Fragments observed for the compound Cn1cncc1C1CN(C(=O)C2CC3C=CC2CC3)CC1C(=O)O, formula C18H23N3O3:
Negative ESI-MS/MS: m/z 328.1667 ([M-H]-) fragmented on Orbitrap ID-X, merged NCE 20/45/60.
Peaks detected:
strong (>30%): 328.166 [C18H22N3O3-] 150.092 [C9H12NO-]
medium (5-30%): 121.077 [C7H9N2-] 106.053 [C6H6N2-] 81.045 [C4H5N2-]
weak (<5%): 194.093 [C9H12N3O2-] 80.037 [C4H4N2-] 41.998 [CNO-]
